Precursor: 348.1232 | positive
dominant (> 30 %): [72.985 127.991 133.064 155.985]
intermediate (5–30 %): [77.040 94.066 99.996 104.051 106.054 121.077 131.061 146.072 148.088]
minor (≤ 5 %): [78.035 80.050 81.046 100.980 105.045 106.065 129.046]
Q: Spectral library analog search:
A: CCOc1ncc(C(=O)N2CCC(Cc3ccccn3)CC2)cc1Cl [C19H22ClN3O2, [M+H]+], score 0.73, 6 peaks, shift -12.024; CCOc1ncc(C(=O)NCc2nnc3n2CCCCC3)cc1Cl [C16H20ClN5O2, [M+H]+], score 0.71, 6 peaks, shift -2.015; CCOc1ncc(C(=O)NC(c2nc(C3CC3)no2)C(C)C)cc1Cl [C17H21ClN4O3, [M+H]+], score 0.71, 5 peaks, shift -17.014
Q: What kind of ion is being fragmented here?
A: [M+H]+
Q: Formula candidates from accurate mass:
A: C16H18ClN5O2 (+2.9 ppm), C11H18FN7O3S (-4.8 ppm), C16H23F2NOS2 (-8.6 ppm); 79 CHNOPSFCl formulas within 10 ppm
Q: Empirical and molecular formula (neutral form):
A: C16H18ClN5O2
Q: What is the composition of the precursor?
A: C16H19ClN5O2+
Q: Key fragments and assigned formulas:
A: 155.985 C6H3ClNO2+, 146.072 C8H8N3+, 131.061 C8H7N2+, 127.991 C5H3ClNO+, 99.996 C4H3ClN+
Q: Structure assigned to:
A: 6-[1-(5-chloro-6-ethoxypyridine-3-carbonyl)pyrrolidin-2-yl]pyridazin-3-amine
Q: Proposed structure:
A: CCOc1ncc(C(=O)N2CCCC2c2ccc(N)nn2)cc1Cl
Q: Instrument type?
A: Bruker timsTOF Pro 2
Q: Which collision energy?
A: 60 eV
Q: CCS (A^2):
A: 187.8
